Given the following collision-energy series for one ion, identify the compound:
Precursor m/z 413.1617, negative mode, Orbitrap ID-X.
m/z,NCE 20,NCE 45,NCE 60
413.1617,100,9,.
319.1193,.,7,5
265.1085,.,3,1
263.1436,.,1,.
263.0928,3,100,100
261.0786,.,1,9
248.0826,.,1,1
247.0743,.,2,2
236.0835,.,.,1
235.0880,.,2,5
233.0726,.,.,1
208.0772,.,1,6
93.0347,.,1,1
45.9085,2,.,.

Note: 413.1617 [C24H21N4O3-] is the top peak at low CE, replaced by 263.0928 [C15H11N4O-] once the energy is high.
- Adduct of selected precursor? [M-H]-
- Give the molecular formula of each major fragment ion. 263.0928 C15H11N4O-
- Molecular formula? C24H22N4O3
- Which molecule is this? 6-(2-phenoxypropanoyl)-2-phenyl-5,6,7,8-tetrahydropyrazolo[1,5-a]pyrido[3,4-d]pyrimidin-9(1H)-one
- Elucidated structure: CC(Oc1ccccc1)C(=O)N1CCc2c(nc3cc(-c4ccccc4)[nH]n3c2=O)C1
